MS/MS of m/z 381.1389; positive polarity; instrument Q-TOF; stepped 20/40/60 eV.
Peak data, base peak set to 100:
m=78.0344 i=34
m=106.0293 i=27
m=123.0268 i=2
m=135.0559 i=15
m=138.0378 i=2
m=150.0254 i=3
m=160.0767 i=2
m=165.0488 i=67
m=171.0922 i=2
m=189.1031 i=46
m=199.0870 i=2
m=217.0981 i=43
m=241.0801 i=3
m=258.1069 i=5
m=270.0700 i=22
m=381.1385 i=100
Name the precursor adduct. [M+H]+. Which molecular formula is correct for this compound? C20H20N4O2S. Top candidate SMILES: Cc1ccc2nc(NC(=O)C3CCN(C(=O)c4ccccn4)CC3)sc2c1.
